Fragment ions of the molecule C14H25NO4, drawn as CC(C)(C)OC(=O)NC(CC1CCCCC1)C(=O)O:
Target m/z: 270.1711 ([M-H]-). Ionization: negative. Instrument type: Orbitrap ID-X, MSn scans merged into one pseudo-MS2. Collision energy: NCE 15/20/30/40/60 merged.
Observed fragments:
# 30-100%
41.998 [CNO-]; 122.097 [C8H12N-]; 196.098 [C10H14NO3-]
# 5-30%
120.082 [C8H10N-]; 153.092 [C9H13O2-]
# 0-5%
92.051; 124.113 [C8H14N-]
